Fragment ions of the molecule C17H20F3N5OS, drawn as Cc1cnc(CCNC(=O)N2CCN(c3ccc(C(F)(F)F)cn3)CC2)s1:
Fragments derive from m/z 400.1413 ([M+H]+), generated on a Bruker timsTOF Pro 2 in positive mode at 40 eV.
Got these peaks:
mz <- c(126.038, 169.044, 189.064, 215.080, 232.107)
intensity <- c(0.38, 1.00, 0.27, 0.03, 0.13)
annotation <- c("C6H8NS+", "C7H9N2OS+", "C8H8F3N2+", "C10H10F3N2+", "C10H13F3N3+")
CCS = 189.8
